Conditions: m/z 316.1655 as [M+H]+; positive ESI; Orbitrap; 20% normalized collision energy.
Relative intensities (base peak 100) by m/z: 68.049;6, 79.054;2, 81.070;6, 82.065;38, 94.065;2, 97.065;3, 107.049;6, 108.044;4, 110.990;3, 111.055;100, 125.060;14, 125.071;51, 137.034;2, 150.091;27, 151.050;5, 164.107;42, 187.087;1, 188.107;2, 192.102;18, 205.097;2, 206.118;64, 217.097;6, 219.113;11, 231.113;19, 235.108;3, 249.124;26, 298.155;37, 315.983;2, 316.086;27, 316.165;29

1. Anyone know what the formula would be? C17H21N3O3
2. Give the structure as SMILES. COc1ncccc1NC(=O)CC1(n2cccc2)CCOCC1
3. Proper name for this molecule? EiM08-38832
